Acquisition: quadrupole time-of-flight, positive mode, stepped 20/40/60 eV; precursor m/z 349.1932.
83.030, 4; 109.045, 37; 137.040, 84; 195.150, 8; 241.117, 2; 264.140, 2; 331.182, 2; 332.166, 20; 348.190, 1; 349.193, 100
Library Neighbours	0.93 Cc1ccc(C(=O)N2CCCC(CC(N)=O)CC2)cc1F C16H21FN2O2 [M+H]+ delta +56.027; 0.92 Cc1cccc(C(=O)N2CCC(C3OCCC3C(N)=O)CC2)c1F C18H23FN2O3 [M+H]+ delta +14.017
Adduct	[M+H]+
Formula	C19H25FN2O3
Neutral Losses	H3N (ammonia) to 332.166
Smiles	Cc1cc(F)cc(C(=O)N2CCC(CC3OCCC3C(N)=O)CC2)c1
